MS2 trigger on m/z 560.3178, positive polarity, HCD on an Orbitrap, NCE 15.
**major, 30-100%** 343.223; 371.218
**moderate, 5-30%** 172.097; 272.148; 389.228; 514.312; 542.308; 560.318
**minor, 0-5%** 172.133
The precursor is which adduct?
[M+H]+
Formula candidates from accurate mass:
C26H45N3O10 (+0.1 ppm), C32H43F2NO5 (-0.7 ppm), C30H48F3NOS2 (-4.3 ppm); 105 CHNOPSFCl formulas within 5 ppm
Candidate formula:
C26H45N3O10
Ion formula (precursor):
C26H46N3O10+
What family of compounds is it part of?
Organic acids and derivatives > Peptidomimetics > Depsipeptides
Molecular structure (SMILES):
O(C(=O)C(NC(=O)C(OC(=O)C(NC(=O)C(C)O)C(C)C)C(C)C)C(C)C)C(C)C(=O)NC(C(=O)O)C(C)C
